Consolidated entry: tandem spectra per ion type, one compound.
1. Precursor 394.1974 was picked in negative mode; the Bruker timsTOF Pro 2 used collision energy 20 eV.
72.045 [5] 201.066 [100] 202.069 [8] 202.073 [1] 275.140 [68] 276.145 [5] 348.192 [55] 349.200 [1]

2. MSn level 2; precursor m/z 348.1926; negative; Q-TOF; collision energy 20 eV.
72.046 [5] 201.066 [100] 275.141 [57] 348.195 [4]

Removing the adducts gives 349.1992 from 394.1974 as [M+HCOO]-, 349.1999 from 348.1926 as [M-H]-.
Question: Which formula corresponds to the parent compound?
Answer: C18H27N3O4
Question: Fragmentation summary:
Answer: from the [M-H]- precursor, 275.141 C15H19N2O3-; 201.066 C11H9N2O2-; 72.046 C3H6NO-
Question: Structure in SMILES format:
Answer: C1CCN(C(=O)c2cccnc2OCC(C)C)CC1(O)CC(=O)NC
